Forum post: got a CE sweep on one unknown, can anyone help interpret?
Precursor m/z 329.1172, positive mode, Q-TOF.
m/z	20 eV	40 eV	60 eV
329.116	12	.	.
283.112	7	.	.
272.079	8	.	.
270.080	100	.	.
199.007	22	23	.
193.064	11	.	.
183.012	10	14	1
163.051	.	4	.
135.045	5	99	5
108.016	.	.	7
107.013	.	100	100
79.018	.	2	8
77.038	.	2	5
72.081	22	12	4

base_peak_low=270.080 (C12H16NO4S+); base_peak_high=107.013 (C6H3O2+)
Precursor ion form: [M+H]+. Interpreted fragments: 270.080 C12H16NO4S+, 199.007 C8H7O4S+, 193.064 C6H13N2O3S+, 183.012 C8H7O3S+, 135.045 C8H7O2+, 107.013 C6H3O2+, 72.081 C4H10N+. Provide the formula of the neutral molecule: C14H20N2O5S. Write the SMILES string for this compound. CNC(=O)C(NS(=O)(=O)c1cccc2c1OCCO2)C(C)C.
